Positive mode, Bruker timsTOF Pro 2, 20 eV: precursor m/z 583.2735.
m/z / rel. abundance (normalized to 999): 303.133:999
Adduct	[2M+Na]+
Neutral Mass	280.1423
Formula	C14H20N2O4
